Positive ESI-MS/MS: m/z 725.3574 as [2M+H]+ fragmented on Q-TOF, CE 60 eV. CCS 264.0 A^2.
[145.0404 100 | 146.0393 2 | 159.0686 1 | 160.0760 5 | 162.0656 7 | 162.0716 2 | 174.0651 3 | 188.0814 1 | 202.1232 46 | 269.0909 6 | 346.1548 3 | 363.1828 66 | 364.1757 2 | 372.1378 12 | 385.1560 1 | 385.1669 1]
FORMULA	C21H22N4O2
FRAGMENTS	363.1828 C21H23N4O2+, 202.1232 C13H16NO+, 145.0404 C8H5N2O+
SMILES	CCCOc1ccc2[nH]cc(CCNC(=O)c3cncc4[nH]ccc34)c2c1
NAME	N-[2-(5-propoxy-1H-indol-3-yl)ethyl]-1H-pyrrolo[2,3-c]pyridine-4-carboxamide
